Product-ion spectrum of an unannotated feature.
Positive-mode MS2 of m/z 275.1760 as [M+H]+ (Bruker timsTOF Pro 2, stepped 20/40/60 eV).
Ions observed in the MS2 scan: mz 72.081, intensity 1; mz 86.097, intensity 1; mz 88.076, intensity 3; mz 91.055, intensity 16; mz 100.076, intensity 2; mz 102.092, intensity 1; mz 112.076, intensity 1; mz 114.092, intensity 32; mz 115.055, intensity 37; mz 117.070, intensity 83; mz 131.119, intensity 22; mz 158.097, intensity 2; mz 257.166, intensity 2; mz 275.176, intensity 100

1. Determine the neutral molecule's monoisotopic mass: 274.1681
2. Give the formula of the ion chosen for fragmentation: C16H23N2O2+
3. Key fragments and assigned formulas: 117.070 C9H9+; 115.055 C9H7+; 114.092 C6H12NO+
4. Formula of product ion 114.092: C6H12NO+
5. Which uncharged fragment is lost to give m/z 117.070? C7H14N2O2
6. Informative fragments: 91.055 = benzyl/tropylium
7. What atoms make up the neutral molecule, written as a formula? C16H22N2O2
8. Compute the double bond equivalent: 7
9. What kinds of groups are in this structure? amide, tertiary amine, benzene ring, morpholine
10. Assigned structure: N1(C)CCOC(CNC(=O)C2Cc3ccccc3C2)C1
